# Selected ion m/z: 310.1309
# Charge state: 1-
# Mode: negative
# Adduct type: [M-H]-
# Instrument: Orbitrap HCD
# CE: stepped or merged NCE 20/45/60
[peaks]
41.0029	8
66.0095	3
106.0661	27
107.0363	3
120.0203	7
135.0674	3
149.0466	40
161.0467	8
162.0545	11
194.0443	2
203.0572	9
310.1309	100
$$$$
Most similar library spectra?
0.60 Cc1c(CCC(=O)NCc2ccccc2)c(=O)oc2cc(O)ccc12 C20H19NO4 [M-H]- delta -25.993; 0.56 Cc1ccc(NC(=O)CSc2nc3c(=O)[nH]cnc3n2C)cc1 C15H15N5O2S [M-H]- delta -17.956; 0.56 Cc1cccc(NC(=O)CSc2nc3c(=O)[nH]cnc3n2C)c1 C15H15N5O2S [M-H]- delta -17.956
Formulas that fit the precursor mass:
C16H17N5O2 (-0.2 ppm), C11H18ClN9 (+2.6 ppm), C11H20F3N5S (-3.1 ppm), C15H21NO6 (+4.1 ppm); 14 CHNOPSFCl formulas within 5 ppm
Which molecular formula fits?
C16H17N5O2
Compute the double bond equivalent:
11
Resolved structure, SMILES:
Cc1ccc(NC(=O)CCc2c(C)nc3nc[nH]n3c2=O)cc1
